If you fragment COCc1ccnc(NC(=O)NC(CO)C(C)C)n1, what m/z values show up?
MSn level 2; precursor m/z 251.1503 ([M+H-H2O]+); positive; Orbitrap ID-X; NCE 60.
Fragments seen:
++ (5 to 30%): 81.0443 98.0597
+++ (over 30%): 106.0396 133.0504 165.0767
